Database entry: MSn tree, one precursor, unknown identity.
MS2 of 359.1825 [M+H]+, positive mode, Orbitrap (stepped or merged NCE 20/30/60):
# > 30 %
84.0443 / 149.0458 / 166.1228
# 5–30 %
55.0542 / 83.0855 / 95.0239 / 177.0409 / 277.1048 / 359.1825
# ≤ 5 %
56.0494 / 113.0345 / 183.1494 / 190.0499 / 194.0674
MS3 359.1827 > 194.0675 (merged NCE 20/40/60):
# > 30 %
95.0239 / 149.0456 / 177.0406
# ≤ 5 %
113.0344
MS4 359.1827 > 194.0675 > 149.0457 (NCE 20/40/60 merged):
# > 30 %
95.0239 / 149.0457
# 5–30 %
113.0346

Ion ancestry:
C17H23N6O3+ -(C10H15NO)-> C7H8N5O2+ -(CH3NO)-> C6H5N4O+
FORMULA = C17H22N6O3
SMILES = n12cnn(CC(=O)NC3CC(=O)N(C4CCCCC4)C3)c(=O)c1ccn2
